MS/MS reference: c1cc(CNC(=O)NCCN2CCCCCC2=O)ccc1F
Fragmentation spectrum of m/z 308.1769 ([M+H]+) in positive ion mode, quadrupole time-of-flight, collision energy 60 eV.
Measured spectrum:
m/z: 77.039 ab: 2.4 / m/z: 79.055 ab: 2.3 / m/z: 83.030 ab: 6.7 / m/z: 87.057 ab: 4.3 / m/z: 96.081 ab: 3.0 / m/z: 97.066 ab: 2.1 / m/z: 98.061 ab: 8.2 / m/z: 99.056 ab: 16.5 / m/z: 109.045 ab: 48.5 / m/z: 112.113 ab: 10.4 / m/z: 139.123 ab: 2.6 / m/z: 140.108 ab: 100.0
